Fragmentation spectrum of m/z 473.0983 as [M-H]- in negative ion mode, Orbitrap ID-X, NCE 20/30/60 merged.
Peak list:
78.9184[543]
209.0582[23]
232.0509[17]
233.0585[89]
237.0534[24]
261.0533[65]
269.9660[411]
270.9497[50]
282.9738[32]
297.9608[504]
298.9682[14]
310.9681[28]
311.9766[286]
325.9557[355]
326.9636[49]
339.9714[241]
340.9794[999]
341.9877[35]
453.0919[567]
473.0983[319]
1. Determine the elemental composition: C22H24BrFN4O2
2. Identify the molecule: Vandetanib
3. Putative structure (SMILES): COc1cc2c(Nc3ccc(Br)cc3F)ncnc2cc1OCC1CCN(C)CC1
